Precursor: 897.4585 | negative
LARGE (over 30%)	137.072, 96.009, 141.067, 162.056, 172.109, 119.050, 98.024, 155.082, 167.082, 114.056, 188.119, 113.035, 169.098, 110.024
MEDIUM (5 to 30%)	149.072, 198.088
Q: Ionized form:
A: [M-H]-
Q: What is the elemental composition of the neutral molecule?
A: C41H62N12O11
Q: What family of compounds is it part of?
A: Carboxylic acids and derivatives / Amino acids, peptides, and analogues
Q: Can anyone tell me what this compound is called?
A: Angiotensin (1-7)
Q: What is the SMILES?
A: C(c1cnc[nH]1)C(NC(=O)C(NC(=O)C(Cc1ccc(O)cc1)NC(=O)C(NC(=O)C(CCCN=C(N)N)NC(=O)C(N)CC(=O)O)C(C)C)C(C)CC)C(=O)N1CCCC1C(=O)O
Q: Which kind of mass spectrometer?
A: Orbitrap ID-X
Q: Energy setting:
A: 60% (normalized)
